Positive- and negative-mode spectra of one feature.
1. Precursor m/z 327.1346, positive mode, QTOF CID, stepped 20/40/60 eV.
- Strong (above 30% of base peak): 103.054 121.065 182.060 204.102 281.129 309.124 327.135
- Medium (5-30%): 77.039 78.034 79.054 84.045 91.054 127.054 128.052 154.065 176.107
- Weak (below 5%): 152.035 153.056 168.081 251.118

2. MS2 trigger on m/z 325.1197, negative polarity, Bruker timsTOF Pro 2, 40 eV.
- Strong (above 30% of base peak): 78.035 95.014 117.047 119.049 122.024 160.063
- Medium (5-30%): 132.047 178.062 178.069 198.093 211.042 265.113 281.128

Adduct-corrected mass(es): 326.1273 from 327.1346 as [M+H]+; 326.1270 from 325.1197 as [M-H]-.
Molecular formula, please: C18H18N2O4
Write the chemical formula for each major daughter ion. from the [M-H]- precursor, 132.047 C8H6NO-, 122.024 C6H4NO2-, 117.047 C7H5N2-, 95.014 C5H3O2-, 78.035 C5H4N-
Proposed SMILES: CC1CN(C(=O)c2ccc(C(=O)O)nc2)C(c2ccccc2)CO1
